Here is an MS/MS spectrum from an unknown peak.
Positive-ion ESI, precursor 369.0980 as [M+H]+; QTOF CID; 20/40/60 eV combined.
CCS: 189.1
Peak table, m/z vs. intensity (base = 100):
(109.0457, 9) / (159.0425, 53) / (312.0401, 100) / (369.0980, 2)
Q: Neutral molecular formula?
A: C18H16ClF3N2O
Q: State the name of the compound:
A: 2-chloro-N-cyclopropyl-4-({[4-(trifluoromethyl)phenyl]methyl}amino)benzamide
Q: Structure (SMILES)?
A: O=C(NC1CC1)c1ccc(NCc2ccc(C(F)(F)F)cc2)cc1Cl
